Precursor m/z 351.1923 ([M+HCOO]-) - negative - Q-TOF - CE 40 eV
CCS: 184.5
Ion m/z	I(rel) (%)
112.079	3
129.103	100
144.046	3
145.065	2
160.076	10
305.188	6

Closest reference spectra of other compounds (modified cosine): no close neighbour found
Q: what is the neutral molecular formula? C17H26N2O3
What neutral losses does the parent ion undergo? CH2O2 (formic acid from the adduct) to 305.188
Which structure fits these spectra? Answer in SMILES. COc1ccccc1C(C)CC(=O)NC(C)C(=O)NC(C)C
